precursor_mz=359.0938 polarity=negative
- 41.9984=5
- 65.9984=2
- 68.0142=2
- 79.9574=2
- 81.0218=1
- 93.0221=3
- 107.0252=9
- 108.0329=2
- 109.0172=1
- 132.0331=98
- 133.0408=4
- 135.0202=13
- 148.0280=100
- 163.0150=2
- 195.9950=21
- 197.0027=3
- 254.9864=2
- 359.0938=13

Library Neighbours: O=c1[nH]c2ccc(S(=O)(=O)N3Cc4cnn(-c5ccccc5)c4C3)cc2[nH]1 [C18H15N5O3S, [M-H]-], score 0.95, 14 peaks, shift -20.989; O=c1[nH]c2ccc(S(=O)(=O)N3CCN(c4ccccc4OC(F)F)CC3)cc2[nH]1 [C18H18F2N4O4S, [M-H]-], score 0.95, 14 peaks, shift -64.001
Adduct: [M-H]-
Neutral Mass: 360.1005
Candidate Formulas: C15H14ClFN8 (-0.9 ppm), C17H19F3O3S (+1.0 ppm), C15H16N6O3S (+1.7 ppm); 59 CHNOPSFCl formulas within 5 ppm
Formula: C15H16N6O3S
Smiles: O=c1[nH]c2ccc(S(=O)(=O)N3CCN(c4cccnn4)CC3)cc2[nH]1
Instrument: Orbitrap ID-X
Collision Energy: NCE 45%
